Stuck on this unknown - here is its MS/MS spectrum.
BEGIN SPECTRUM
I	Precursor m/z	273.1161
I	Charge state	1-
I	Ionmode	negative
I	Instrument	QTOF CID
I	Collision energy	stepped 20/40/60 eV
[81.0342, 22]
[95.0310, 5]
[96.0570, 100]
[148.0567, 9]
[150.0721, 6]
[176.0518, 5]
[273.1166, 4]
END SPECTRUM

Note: [M-H]- assumed; M = 273.1161 + 1.0073 = 274.1234 Da.
Neutral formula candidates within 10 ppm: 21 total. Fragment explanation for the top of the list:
C14H15FN4O +1.4 ppm, 100%
C13H22O4S -1.8 ppm, 97%
C11H16F2N4O2 -2.8 ppm, 96%
C7H12F2N10 +7.0 ppm, 100%
C9H18N6O2S +8.0 ppm, 97%
Both C14H15FN4O and C7H12F2N10 account for the product ions equally. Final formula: C14H15FN4O (+1.4 ppm, RDBE 9).
Going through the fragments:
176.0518 C10H7FNO-, loss of C4H7N3
150.0721 C9H9FN-, loss of C5H5N3O
148.0567 C9H7FN-, loss of C5H7N3O
96.0570 C4H6N3-, loss of C10H8FNO
95.0310 C6H4F-, loss of C8H10N4O
Q: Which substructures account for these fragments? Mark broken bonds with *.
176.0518 *C(=O)NC1CC1c1ccc(F)cc1
150.0721 *NC1CC1c1ccc(F)cc1
148.0567 *NC1CC1c1ccc(F)cc1
96.0570 *Nc1ccnn1C
Pretty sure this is Cn1nccc1NC(=O)NC1CC1c1ccc(F)cc1 - formula checks out as C14H15FN4O.
